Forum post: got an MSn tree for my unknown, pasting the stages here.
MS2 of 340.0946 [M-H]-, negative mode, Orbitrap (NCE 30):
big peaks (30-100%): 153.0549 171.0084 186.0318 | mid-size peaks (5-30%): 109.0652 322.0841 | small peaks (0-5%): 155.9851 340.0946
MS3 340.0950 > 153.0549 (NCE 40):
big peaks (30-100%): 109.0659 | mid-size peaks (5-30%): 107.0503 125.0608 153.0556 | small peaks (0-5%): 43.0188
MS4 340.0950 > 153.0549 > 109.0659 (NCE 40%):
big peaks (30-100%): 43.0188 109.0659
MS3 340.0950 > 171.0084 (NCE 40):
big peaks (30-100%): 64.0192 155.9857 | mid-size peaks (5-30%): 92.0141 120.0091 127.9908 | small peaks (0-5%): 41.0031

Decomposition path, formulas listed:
C16H19ClNO5- -(C8H10ClNO2)-> C8H9O3- -(CO2)-> C7H9O-
What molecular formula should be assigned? C16H20ClNO5. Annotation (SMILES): COc1cc(NC(=O)C2CCCCC2C(=O)O)c(OC)cc1Cl.
